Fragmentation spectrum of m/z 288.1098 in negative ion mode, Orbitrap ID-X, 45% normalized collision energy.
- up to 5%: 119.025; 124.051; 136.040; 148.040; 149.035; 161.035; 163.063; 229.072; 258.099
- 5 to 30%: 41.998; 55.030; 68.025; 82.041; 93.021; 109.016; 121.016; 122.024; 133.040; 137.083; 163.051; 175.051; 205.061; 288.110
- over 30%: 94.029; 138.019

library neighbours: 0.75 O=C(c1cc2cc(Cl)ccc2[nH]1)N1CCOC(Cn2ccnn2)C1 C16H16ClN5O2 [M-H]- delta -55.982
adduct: [M-H]-
neutral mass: 289.1175
candidate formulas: C13H15N5O3 (-1.4 ppm), C8H15F4N5O2 (+3.1 ppm), C12H19NO7 (+3.2 ppm), C13H18ClF2N3 (+4.7 ppm); 14 CHNOPSFCl formulas within 5 ppm
formula: C13H15N5O3
diagnostic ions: 41.998 = cyanate
smiles: Cn1ncnc1C1COCCN1C(=O)c1ccc(=O)[nH]c1
